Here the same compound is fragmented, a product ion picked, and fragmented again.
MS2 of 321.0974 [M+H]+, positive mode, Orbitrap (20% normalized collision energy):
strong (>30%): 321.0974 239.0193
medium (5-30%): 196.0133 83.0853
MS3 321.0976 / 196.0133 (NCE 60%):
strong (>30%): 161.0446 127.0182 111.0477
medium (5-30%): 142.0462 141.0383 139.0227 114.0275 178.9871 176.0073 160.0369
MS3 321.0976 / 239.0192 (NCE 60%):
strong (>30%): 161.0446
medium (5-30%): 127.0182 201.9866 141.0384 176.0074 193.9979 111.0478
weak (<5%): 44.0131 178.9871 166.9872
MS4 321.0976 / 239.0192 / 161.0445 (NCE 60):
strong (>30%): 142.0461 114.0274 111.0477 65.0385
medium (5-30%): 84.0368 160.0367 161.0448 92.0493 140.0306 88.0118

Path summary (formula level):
C14H17ClF3N2O+, minus C7H11NO gives C7H6ClF3N+
C14H17ClF3N2O+, minus C6H10 gives C8H7ClF3N2O+, minus CHClNO gives C7H6F3N+
- Which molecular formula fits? C14H16ClF3N2O
- Assigned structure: O=C(Nc1ccc(Cl)c(C(F)(F)F)c1)NC1CCCCC1
